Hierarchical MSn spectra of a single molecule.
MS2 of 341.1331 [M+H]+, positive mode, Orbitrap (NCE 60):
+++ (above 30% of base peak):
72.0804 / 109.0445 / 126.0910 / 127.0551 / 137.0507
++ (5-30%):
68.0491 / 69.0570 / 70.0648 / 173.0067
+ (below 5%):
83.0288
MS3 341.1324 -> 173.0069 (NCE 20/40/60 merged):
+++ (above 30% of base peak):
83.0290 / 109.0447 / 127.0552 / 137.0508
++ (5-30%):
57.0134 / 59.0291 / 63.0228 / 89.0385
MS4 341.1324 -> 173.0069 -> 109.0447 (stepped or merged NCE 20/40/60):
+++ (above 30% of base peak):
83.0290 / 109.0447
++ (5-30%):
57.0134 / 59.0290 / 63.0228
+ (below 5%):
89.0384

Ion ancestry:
C16H22FN2O3S+ -(C9H16N2O)-> C7H6FO2S+ -(O2S)-> C7H6F+
1. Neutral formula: C16H21FN2O3S
2. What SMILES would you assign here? Cc1cc(F)cc(S(=O)(=O)N2CCC(C(=O)N3CCCC3)C2)c1
